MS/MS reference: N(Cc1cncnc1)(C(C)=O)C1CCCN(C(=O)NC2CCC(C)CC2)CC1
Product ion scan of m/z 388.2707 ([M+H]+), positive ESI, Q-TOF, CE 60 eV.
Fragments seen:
Abundant (> 30 %) | 93.045	98.097
Less abundant (5–30 %) | 66.034	79.055	81.070	95.061	162.103	205.109
